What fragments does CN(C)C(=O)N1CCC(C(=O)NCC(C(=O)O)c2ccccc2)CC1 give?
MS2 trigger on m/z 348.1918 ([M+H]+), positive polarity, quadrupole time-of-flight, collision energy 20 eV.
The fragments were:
103.0547 4
107.0493 3
112.0760 10
131.0494 16
149.0599 25
155.0817 3
183.1132 5
257.1287 7
259.1443 100
275.1391 7
285.1236 5
303.1343 19
330.1808 3
348.1922 35
Ion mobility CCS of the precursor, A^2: 180.2
